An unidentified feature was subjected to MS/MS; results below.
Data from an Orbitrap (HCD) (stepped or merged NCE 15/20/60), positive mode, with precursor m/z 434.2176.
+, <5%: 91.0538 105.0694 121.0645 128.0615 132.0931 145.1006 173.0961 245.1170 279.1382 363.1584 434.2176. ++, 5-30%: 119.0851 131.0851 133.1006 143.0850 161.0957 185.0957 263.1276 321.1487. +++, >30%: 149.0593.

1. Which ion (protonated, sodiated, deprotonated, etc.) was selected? [M+NH4]+
2. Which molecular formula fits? C23H28O7
3. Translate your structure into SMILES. CCc1ccc(C2OC(CO)C(O)C(O)C2O)cc1Cc1ccc2c(c1)OCCO2
4. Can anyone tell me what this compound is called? Licogliflozin
